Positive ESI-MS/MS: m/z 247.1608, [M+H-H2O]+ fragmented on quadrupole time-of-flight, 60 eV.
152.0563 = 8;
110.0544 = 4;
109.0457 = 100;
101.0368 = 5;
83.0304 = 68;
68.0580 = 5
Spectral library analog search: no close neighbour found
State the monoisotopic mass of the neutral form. 264.1638
Formula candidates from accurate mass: C15H21FN2O (+1.1 ppm), C18H20N2 (+5.4 ppm), C15H24N2S (-7.3 ppm); 9 CHNOPSFCl formulas within 10 ppm
Based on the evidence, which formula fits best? C15H21FN2O
Characteristic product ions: 109.0457 = fluorobenzyl
Structure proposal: NCCCC(=O)N(Cc1ccccc1F)C1CCC1
